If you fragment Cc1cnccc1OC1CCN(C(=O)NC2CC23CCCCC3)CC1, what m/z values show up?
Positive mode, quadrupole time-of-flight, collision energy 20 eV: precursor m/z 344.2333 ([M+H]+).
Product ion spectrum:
M/Z	abundance	Ion
84.081	56	C5H10N+
110.061	100	C6H8NO+
127.088	3	C6H11N2O+
139.087	4	C7H11N2O+
235.181	75	C14H23N2O+
344.234	15	C20H30N3O2+
